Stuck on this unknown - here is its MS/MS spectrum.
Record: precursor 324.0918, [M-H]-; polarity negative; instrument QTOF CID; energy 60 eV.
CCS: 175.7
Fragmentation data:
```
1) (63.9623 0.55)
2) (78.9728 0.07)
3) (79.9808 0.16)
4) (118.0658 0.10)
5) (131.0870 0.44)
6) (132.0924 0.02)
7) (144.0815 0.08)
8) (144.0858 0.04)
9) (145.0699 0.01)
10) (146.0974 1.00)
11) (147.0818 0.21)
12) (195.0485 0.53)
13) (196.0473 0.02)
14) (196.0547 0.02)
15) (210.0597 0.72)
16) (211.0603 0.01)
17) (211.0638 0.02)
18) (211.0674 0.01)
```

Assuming [M-H]-, subtracting the adduct gives 324.0918 + 1.0073 = 325.0991 Da for the neutral.
Mass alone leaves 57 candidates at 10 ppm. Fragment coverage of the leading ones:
C12H20FNO6S -1.4 ppm, 98%
C15H19NO5S +2.1 ppm, 99%
C13H16FN5O2S -5.5 ppm, 100%
C14H20N3O2PS -7.1 ppm, 100%
Equal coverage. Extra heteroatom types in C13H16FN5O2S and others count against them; C15H19NO5S stands (+2.1 ppm, RDBE 7).
The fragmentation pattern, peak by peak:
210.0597 C10H12NO2S-, loss of C5H6O3
195.0485 C10H11O2S-, loss of C5H7NO3
131.0870 C10H11-, loss of C5H7NO5S
79.9808 H2NO2S-, loss of C15H16O3
78.9728 HNO2S-, loss of C15H17O3
63.9623 O2S-, loss of C15H18NO3
Substructure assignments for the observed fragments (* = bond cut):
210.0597 *NS(=O)(=O)c1ccc2c(c1)CCCC2
195.0485 *S(=O)(=O)c1ccc2c(c1)CCCC2
131.0870 *c1ccc2c(c1)CCCC2
79.9808 *NS(*)(=O)=O
Everything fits O=C(O)C1(NS(=O)(=O)c2ccc3c(c2)CCCC3)CCOC1, a C15H19NO5S molecule.
